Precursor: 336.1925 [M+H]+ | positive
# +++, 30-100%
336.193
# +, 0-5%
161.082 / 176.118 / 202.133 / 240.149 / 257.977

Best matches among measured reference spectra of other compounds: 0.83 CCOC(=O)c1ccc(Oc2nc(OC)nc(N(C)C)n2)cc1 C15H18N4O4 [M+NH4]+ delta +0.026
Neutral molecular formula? C18H21N7
Elemental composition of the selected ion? C18H22N7+
Substructures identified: piperazine, pyrimidine
Which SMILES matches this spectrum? c1nc(C2CCC2)cc(N2CCN(c3ncnc4cc[nH]c34)CC2)n1
Instrument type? Orbitrap ID-X
Collision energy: 15% (normalized)
